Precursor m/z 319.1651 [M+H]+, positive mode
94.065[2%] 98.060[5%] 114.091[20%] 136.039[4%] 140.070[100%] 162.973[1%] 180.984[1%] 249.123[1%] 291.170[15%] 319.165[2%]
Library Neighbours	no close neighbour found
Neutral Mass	318.1580
Formula	C17H22N2O4
Neutral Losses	CO (carbon monoxide) to 291.170
Smiles	CCCOc1ccccc1N1C(=O)CC(N2CCOCC2)C1=O
Instrument	Orbitrap ID-X
Collision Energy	NCE 30%
